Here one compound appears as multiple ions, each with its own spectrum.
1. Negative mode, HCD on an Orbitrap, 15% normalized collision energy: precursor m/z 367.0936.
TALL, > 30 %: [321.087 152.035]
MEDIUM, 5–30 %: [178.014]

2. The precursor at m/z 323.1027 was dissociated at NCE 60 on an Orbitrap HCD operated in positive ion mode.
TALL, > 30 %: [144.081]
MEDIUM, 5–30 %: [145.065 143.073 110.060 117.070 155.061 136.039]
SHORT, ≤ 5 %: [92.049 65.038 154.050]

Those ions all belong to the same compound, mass 322.0954 from 367.0936 as [M+HCOO]-; 322.0954 from 323.1027 as [M+H]+.
Proposed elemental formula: C18H14N2O4. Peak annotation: from the [M+HCOO]- precursor, 321.087 C18H13N2O4-; 178.014 C8H4NO4-; 152.035 C7H6NO3-. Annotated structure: O=C(Nc1cc(O)cc(C(=O)O)c1)Nc1ccc2ccccc2c1. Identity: FzM1.8.
